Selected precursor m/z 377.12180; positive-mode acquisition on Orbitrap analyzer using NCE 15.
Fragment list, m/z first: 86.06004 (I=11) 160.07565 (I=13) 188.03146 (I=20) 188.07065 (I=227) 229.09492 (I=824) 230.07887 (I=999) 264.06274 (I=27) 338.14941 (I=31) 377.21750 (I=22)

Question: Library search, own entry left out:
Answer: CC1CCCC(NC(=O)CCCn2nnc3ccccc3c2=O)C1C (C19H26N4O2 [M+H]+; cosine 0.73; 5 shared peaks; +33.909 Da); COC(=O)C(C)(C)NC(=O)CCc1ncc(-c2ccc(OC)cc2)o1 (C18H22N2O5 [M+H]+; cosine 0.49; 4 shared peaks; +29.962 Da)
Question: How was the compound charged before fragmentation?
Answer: [M+H]+
Question: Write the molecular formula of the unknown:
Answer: C18H15F3N4O2
Question: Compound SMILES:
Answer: O=C(CCCn1nnc2ccccc2c1=O)Nc1ccc(C(F)(F)F)cc1
